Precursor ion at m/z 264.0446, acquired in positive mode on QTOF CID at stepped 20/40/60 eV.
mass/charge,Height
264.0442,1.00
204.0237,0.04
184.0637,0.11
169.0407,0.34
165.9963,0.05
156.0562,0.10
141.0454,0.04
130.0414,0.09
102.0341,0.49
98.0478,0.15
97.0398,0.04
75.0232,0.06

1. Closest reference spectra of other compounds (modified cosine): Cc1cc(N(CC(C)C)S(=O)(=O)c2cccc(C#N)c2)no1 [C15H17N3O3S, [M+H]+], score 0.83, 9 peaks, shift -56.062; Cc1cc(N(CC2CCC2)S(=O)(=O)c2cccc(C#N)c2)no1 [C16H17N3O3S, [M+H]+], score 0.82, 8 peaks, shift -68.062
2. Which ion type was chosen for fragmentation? [M+H]+
3. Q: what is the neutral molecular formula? C11H9N3O3S
4. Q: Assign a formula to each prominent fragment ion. 102.0341 C7H4N+, 98.0478 C4H6N2O+, 75.0232 C6H3+
5. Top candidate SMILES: Cc1cc(NS(=O)(=O)c2cccc(C#N)c2)no1
